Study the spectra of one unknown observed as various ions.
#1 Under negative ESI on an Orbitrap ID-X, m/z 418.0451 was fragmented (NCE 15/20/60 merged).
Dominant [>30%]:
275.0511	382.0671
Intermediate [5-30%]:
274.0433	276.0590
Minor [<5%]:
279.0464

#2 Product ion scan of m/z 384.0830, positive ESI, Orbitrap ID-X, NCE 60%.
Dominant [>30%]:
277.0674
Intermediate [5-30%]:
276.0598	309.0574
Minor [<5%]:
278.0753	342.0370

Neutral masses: 383.0757 from 418.0451 as [M+Cl]-, 383.0757 from 384.0830 as [M+H]+.
- Formula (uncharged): C19H17N3O2S2
- Annotate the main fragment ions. from the [M+Cl]- precursor, 382.0671 C19H16N3O2S2-
- Enter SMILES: CC(C)S(=O)(=O)c1ccc2nccc(Nc3ccc4scnc4c3)c2c1
